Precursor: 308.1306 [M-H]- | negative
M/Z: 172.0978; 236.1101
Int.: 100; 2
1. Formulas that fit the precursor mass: C16H20FNO4 (+0.8 ppm), C13H25Cl2N3O (+1.3 ppm), C14H25F2NS2 (-5.7 ppm), C7H19F4N7S (+6.5 ppm), C14H28ClNS2 (+8.8 ppm); 30 CHNOPSFCl formulas within 10 ppm
2. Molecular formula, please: C16H20FNO4
3. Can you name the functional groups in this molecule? carboxylic acid, amide, benzene ring, aryl fluoride
4. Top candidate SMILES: O=C(O)CCN(C(=O)Cc1ccc(F)cc1)C1CCOCC1
5. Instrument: Bruker timsTOF Pro 2
6. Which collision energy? 20 eV
7. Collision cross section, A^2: 176.7
